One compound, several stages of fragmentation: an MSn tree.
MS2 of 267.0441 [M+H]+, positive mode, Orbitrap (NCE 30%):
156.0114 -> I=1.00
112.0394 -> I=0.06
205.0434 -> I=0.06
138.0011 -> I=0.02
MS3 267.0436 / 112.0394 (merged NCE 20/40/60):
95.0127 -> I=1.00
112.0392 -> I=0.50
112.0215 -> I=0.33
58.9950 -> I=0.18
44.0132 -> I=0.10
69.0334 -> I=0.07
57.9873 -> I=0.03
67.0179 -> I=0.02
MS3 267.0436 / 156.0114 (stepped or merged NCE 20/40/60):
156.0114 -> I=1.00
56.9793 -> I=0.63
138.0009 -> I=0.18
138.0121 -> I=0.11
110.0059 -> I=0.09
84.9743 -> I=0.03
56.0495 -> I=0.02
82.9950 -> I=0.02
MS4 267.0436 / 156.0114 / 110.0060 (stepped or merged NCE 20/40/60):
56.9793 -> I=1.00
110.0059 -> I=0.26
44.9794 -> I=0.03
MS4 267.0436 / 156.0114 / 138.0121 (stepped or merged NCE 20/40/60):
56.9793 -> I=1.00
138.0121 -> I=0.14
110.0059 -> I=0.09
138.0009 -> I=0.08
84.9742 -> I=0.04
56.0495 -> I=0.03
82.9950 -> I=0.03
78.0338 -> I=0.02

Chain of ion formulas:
C11H11N2O4S+, minus C6H5NO2S gives C5H6NO2+
C11H11N2O4S+, minus C5H5NO2 gives C6H6NO2S+, minus CH2O2 gives C5H4NS+
Give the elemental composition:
C11H10N2O4S
2D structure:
O=C(O)c1csc(CCNC(=O)c2ccco2)n1
